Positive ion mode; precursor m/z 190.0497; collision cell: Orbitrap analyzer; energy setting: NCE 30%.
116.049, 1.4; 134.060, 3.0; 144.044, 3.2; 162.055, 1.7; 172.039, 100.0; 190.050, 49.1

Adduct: [M+H]+
Formula: C10H7NO3
Smiles: c1ccc2ccc(C(=O)O)c(O)c2n1
